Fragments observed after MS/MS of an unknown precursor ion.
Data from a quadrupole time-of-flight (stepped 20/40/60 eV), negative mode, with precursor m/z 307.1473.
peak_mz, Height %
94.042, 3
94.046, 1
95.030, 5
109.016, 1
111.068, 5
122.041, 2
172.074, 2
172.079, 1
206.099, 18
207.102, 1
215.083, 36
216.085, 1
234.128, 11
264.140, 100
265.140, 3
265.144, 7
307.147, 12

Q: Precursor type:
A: [M-H]-
Q: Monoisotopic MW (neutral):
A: 308.1536
Q: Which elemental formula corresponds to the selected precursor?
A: C16H20FN2O3-
Q: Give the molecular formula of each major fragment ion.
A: 264.140 C15H19FNO2-; 215.083 C12H11N2O2-; 206.099 C12H13FNO-
Q: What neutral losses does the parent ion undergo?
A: CHNO (isocyanic acid) to 264.140
Q: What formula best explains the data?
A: C16H21FN2O3
Q: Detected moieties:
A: amide, benzene ring, aryl fluoride
Q: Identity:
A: 2-[(2-ethyloxan-4-yl)formamido]-2-(4-fluorophenyl)acetamide
Q: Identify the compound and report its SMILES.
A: CCC1CC(C(=O)NC(C(N)=O)c2ccc(F)cc2)CCO1
